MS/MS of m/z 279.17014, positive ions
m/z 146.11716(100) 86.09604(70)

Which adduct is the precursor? [M+H]+
Formula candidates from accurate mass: C13H24F2N2S (+0.1 ppm), C15H22N2O3 (-0.6 ppm), C10H23ClN6O (+2.4 ppm); 7 CHNOPSFCl formulas within 5 ppm
Determine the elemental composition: C15H22N2O3
Any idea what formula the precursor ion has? C15H23N2O3+
Major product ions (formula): 146.11716 C7H16NO2+, 86.09604 C5H12N+
Are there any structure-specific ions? 86.09604 = leucine/isoleucine immonium
In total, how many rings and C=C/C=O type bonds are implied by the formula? 6
Please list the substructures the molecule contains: ester, methoxy, urea, benzene ring
Annotation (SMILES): CCC(C)C(NC(=O)NCc1ccccc1)C(=O)OC
Instrument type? Orbitrap ID-X
CE: 20% (normalized)
